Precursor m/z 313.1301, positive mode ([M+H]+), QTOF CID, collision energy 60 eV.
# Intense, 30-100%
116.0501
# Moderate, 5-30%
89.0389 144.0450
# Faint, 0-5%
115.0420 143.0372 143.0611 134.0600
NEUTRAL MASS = 312.1222
PRECURSOR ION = C16H17N4O3+
FRAGMENTS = 144.0450 C9H6NO+, 116.0501 C8H6N+, 115.0420 C8H5N+
FORMULA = C16H16N4O3
RDBE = 11
GROUPS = amide, benzene ring, indole, pyrazole
SMILES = O=C(NC1COCC1Oc1cn[nH]c1)c1cccc2cc[nH]c12
NAME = N-[(3S,4S)-4-(1H-pyrazol-4-yloxy)oxolan-3-yl]-1H-indole-7-carboxamide
